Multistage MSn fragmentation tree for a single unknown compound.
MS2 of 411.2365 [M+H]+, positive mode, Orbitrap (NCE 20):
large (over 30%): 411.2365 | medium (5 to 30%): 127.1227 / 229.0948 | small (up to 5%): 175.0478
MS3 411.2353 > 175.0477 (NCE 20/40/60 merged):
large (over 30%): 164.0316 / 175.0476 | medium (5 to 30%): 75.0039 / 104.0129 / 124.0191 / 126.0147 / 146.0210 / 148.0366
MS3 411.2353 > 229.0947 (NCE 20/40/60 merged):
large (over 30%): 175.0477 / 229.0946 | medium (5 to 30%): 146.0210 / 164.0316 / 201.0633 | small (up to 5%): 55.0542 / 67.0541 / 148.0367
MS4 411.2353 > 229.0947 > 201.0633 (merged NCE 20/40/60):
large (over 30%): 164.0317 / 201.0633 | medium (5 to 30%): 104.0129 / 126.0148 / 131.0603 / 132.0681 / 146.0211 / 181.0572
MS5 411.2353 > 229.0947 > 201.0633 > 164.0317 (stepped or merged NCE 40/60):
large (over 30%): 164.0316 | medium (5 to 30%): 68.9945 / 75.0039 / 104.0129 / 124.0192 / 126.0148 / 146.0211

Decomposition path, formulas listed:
C21H30F3N4O+ -(C14H24N2O)-> C7H6F3N2+
C21H30F3N4O+ -(C10H18N2O)-> C11H12F3N2+ -(C2H4)-> C9H8F3N2+ -(FH4N)-> C9H4F2N+
What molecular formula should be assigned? C21H29F3N4O. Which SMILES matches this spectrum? CCN1CCN(CC#CCOC2CCN(c3cc(C(F)(F)F)ccn3)CC2)CC1.
